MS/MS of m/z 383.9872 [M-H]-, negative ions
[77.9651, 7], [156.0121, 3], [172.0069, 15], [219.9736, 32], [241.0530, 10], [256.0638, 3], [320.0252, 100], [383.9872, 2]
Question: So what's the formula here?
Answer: C14H12ClN3O4S2
Question: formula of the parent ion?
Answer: C14H11ClN3O4S2-
Question: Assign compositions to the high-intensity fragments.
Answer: 156.0121 C6H6NO2S-; 77.9651 NO2S-
Question: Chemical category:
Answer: Benzene and substituted derivatives / Sulfanilides
Question: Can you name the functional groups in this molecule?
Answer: aniline nitrogen, sulfonamide, benzene ring, indole, aryl chloride
Question: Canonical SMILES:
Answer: NS(=O)(=O)c1ccc(S(=O)(=O)Nc2cccc3c(Cl)c[nH]c23)cc1
Question: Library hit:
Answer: Indisulam
Question: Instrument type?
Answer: Orbitrap ID-X
Question: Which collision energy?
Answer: NCE 30
